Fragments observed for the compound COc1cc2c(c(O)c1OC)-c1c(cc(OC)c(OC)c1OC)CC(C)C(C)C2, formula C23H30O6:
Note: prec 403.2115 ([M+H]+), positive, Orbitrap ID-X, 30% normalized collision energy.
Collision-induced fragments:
179.0855|61
301.1081|57 C17H17O5+
302.1155|100 C17H18O5+
333.1334|30 C18H21O6+
340.1676|82 C21H24O4+
371.1856|32 C22H27O5+
388.1882|15 C22H28O6+
403.2137|15 C23H31O6+
